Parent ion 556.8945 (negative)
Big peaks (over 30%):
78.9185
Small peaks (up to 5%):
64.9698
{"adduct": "[M+Cl]-", "formula": "C20H16Br2N2O3S", "fragments": "78.9185 Br-", "diagnostic_ions": "78.9185 = bromide", "class": "Anilides", "groups": "amide; sulfonamide; benzene ring; aryl bromide", "smiles": "O=C(Nc1ccc(Br)cc1)c1ccc(Br)c(S(=O)(=O)NCc2ccccc2)c1", "name": "RS-1", "instrument": "Orbitrap ID-X", "collision_energy": "NCE 60%"}
